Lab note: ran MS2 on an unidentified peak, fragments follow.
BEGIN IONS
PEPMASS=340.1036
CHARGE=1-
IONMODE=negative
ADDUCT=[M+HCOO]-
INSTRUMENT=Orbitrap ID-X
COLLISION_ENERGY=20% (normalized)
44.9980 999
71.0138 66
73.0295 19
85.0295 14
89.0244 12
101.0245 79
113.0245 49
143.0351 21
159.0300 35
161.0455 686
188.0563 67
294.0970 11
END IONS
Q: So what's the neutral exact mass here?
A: 295.1056
Q: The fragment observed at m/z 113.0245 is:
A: C5H5O3-
Q: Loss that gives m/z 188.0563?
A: C8H8O3
Q: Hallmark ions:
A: 113.0245 = hexuronic-acid or hexose ring fragment
Q: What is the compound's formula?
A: C14H17NO6
Q: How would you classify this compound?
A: Organic oxygen compounds > Organooxygen compounds > Carbohydrates and carbohydrate conjugates
Q: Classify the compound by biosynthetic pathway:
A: Amino acids and Peptides; Amino acid glycosides; Cyanogenic glycosides
Q: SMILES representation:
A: N#CC(OC1OC(CO)C(O)C(O)C1O)c1ccccc1
Q: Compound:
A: Prulaurasin
